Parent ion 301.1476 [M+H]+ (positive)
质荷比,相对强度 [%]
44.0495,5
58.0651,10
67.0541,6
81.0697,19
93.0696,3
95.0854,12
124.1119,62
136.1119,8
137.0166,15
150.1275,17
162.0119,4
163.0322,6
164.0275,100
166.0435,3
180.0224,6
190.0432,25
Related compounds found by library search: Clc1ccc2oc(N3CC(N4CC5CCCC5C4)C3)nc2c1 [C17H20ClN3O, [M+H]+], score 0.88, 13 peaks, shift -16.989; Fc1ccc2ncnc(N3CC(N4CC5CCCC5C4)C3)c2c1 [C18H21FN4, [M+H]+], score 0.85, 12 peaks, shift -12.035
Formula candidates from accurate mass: C13H18F2N4O2 (+1.8 ppm), C16H20N4S (-1.8 ppm), C18H21ClN2 (+3.3 ppm), C13H26F2OS2 (+3.4 ppm); 14 CHNOPSFCl formulas within 5 ppm
Empirical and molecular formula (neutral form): C16H20N4S
Calculated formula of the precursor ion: C16H21N4S+
Label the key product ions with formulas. 190.0432 C9H8N3S+, 164.0275 C7H6N3S+, 124.1119 C8H14N+
Deduced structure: c1cc2sc(N3CC(N4CC5CCCC5C4)C3)nc2cn1
MS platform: Orbitrap ID-X
Collision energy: 60% (normalized)
